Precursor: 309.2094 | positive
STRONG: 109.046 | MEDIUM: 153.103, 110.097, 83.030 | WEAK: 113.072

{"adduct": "[M+H]+", "formula": "C16H25FN4O", "diagnostic_ions": "109.046 = fluorobenzyl", "smiles": "CN(CCN1CCC(NC(N)=O)CC1)Cc1ccc(F)cc1", "instrument": "Bruker timsTOF Pro 2", "collision_energy": "60 eV", "ccs": "168.5"}
